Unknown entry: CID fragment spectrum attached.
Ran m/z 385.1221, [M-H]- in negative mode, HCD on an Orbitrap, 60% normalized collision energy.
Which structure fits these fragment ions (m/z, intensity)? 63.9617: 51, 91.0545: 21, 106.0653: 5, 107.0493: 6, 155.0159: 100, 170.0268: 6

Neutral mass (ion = [M-H]-): 385.1221 + 1.0073 = 386.1294 Da.
Only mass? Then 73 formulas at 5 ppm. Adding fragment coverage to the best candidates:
C12H26N4O6S2 0.0 ppm, 100%
C15H23ClN6O2S +0.5 ppm, 100%
C10H20F2N8O4S -0.7 ppm, 100%
C20H22N2O4S -1.7 ppm, 100%
Both C20H22N2O4S and C12H26N4O6S2 annotate the same product ions, yet the formula is C20H22N2O4S (-1.7 ppm, RDBE 11).
Fragment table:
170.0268 C7H8NO2S-, loss of C13H13NO2
155.0159 C7H7O2S-, loss of C13H14N2O2
91.0545 C7H7-, loss of C13H14N2O4S
63.9617 O2S-, loss of C20H21N2O2
The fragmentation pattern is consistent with CCOC(=O)C(Cc1c[nH]c2ccccc12)NS(=O)(=O)c1ccc(C)cc1, formula C20H22N2O4S.
Stereo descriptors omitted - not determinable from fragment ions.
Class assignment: Amino acids, peptides, and analogues
